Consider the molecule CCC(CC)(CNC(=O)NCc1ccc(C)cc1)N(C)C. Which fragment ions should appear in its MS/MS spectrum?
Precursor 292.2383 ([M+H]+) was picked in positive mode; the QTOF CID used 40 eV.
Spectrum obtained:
77.038 43 C6H5+
79.054 33 C6H7+
83.085 113 C6H11+
100.112 588 C6H14N+
103.054 40 C8H7+
105.070 999 C8H9+
